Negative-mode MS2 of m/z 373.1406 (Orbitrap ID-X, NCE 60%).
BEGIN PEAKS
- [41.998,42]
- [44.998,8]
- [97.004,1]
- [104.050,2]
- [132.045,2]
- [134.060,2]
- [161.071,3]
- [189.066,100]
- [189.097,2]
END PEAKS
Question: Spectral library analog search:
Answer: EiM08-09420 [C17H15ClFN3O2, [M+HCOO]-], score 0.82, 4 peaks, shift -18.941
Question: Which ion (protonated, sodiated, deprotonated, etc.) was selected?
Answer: [M+HCOO]-
Question: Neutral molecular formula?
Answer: C18H20N2O4
Question: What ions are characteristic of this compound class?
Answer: 41.998 = cyanate
Question: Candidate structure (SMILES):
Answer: O=C(NC(CO)C(=O)NCc1ccccc1)OCc1ccccc1
